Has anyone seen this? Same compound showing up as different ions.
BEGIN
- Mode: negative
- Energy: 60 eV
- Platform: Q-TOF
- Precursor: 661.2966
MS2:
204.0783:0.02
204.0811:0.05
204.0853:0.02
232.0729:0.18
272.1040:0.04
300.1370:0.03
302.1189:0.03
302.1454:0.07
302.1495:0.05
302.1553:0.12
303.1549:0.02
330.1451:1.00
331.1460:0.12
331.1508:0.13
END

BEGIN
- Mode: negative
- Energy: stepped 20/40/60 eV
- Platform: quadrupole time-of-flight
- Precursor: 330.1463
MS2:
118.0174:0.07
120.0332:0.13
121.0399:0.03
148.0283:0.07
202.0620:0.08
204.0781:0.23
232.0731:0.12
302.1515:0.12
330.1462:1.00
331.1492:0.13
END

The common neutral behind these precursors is 331.1519 from 661.2966 as [2M-H]-, 331.1536 from 330.1463 as [M-H]-.
1. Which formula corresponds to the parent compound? C17H21N3O4
2. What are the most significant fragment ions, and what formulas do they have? from the [M-H]- precursor, 302.1515 C16H20N3O3-; 232.0731 C11H10N3O3-; 204.0781 C10H10N3O2-; 202.0620 C10H8N3O2-; 120.0332 C6H4N2O-
3. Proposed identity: N-{3-methoxyspiro[3.3]heptan-1-yl}-N-methyl-2-oxo-1H,2H,3H-pyrido[2,3-b][1,4]oxazine-7-carboxamide
4. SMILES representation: COC1CC(N(C)C(=O)c2cnc3c(c2)NC(=O)CO3)C12CCC2
